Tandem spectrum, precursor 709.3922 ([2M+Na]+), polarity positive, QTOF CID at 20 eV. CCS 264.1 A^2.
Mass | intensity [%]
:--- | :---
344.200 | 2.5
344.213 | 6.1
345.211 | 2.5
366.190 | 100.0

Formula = C18H25N5O2
Fragments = 366.190 C18H25N5NaO2+
